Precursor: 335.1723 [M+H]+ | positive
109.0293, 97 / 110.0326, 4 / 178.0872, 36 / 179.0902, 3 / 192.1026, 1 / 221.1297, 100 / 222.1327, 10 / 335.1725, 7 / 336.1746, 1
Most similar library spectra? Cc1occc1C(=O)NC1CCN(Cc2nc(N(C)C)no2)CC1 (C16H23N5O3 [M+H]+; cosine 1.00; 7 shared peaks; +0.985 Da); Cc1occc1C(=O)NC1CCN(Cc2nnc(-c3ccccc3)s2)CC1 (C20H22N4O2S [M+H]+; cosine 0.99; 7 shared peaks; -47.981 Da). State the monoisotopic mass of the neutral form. 334.1641. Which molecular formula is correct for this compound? C16H22N4O4. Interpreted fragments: 221.1297 C12H17N2O2+; 178.0872 C10H12NO2+; 109.0293 C6H5O2+. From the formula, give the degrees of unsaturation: 8. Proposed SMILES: COCc1noc(CN2CCC(NC(=O)c3ccoc3C)CC2)n1. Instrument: Bruker timsTOF Pro 2. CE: 20/40/60 eV combined.
